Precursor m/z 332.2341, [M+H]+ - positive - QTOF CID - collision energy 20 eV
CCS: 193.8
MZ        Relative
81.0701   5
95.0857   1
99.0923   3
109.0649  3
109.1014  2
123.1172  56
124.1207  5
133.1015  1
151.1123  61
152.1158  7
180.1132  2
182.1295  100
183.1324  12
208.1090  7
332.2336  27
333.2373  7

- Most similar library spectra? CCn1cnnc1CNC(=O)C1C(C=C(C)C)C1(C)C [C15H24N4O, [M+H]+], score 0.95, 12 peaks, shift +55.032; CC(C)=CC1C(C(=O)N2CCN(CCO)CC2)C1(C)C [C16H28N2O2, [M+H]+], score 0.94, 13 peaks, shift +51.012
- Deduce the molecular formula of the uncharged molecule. C19H29N3O2
- Formula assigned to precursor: C19H30N3O2+
- Fragment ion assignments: 208.1090 C10H14N3O2+, 182.1295 C9H16N3O+, 151.1123 C10H15O+, 123.1172 C9H15+, 109.0649 C7H9O+, 81.0701 C6H9+
- Give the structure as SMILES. C1CN(Cc2cc(C)on2)CCN1C(=O)C1C(C=C(C)C)C1(C)C
